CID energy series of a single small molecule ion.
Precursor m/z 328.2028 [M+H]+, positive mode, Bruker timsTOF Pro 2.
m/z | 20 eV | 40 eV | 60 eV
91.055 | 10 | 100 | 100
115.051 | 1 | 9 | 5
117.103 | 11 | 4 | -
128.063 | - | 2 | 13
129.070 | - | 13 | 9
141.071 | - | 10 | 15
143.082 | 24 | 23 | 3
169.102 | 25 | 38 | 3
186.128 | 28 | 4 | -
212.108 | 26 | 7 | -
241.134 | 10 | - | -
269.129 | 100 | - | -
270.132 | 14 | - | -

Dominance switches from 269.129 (C16H17N2O2+) to 91.055 (C7H7+) across the collision energy range.
- Write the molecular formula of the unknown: C19H25N3O2
- Translate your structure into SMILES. CCN(C)C(=O)CNC(=O)N1C2C=C(c3ccccc3)CC1CC2
